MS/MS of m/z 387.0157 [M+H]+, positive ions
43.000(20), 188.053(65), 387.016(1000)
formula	C18H15BrN2OS
fragments	188.053 C11H10NS+
smiles	Cc1nc(-c2ccccc2)sc1CNC(=O)c1cccc(Br)c1
instrument	Orbitrap ID-X
collision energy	20% (normalized)
